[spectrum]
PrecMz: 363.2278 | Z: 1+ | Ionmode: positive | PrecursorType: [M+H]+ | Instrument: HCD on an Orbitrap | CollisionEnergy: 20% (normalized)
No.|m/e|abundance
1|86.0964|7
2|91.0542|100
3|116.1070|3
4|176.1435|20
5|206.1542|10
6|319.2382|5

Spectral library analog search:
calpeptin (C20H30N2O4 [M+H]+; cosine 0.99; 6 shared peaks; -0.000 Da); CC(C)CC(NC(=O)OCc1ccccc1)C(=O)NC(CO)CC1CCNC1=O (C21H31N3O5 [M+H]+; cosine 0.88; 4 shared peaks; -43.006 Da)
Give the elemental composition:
C20H30N2O4
Main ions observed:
319.2382 C19H31N2O2+; 206.1542 C13H20NO+; 176.1435 C12H18N+; 91.0542 C7H7+; 86.0964 C5H12N+
Which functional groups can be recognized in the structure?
amide, aldehyde, carbamate, benzene ring
What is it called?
Z-Ile-Leu-aldehyde
Structure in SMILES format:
CC(C)CC(C=O)NC(=O)C(NC(=O)OCc1ccccc1)C(C)CC
